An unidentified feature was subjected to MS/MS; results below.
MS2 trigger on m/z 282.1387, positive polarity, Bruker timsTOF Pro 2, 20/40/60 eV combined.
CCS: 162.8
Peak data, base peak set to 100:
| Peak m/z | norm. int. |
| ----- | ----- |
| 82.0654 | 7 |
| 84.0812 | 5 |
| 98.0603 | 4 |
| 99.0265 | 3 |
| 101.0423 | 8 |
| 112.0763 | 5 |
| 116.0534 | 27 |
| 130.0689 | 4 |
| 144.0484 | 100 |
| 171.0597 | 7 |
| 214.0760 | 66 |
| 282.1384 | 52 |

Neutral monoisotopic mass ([M+H]+): 282.1387 - 1.0073 = 281.1314 Da
Candidates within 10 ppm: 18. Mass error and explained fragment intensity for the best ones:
C12H19N5OS +1.4 ppm, 100%
C9H20FN5O2S -2.7 ppm, 72%
C10H24N3O2PS -4.5 ppm, 72%
Taking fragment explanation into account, C12H19N5OS ranks highest (+1.4 ppm; RDBE 6).
How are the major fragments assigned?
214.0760 C7H12N5OS+, loss of C5H8
144.0484 C6H10NOS+, loss of C6H10N4
116.0534 C5H10NS+, loss of C7H10N4O
112.0763 C6H10NO+, loss of C6H10N4S
101.0423 C5H9S+, loss of C7H11N5O
99.0265 C5H7S+, loss of C7H13N5O
98.0603 C5H8NO+, loss of C7H12N4S
84.0812 C5H10N+, loss of C7H10N4OS
82.0654 C5H8N+, loss of C7H12N4OS
Structural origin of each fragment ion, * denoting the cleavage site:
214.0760 *n1nnnc1SC1CCCCNC1=O
144.0484 *SC1CCCCNC1=O
112.0763 *C1CCCCNC1=O
98.0603 *CCCCNC(*)=O
The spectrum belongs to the C12H19N5OS compound O=C1NCCCCC1Sc1nnnn1C1CCCC1.
